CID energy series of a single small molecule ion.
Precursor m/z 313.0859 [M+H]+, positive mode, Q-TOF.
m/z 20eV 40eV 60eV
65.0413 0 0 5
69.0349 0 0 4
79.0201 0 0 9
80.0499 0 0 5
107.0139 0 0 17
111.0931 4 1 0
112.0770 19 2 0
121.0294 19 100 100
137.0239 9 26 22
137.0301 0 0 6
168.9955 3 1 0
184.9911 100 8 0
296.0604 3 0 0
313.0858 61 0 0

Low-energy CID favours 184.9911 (C7H5O4S+), whereas high-energy CID favours 121.0294 (C7H5O2+).
Q: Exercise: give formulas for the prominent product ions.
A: 184.9911 C7H5O4S+; 121.0294 C7H5O2+; 112.0770 C6H10NO+; 107.0139 C6H3O2+
Q: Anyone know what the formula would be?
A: C13H16N2O5S
Q: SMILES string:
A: CC1NC(=O)CCC1NS(=O)(=O)c1ccc2c(c1)OCO2
